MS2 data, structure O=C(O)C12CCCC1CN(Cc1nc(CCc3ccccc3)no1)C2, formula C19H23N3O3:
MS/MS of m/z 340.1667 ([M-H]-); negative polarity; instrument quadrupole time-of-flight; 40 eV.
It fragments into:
154.086:7;166.088:100
Ion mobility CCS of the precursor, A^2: 184.3
